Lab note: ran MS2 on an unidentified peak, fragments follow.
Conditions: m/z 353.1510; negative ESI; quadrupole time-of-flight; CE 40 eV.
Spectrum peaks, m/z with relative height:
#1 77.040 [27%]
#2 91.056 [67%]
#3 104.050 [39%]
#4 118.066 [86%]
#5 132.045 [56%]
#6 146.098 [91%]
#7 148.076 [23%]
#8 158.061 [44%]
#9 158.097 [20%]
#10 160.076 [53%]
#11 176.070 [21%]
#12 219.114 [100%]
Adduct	[M-H]-
Formula	C20H22N2O4
Smiles	c1ccccc1CN1CCOC(C(=O)NCc2ccc(C(=O)O)cc2)C1
Name	4-{[(4-benzylmorpholin-2-yl)formamido]methyl}benzoic acid
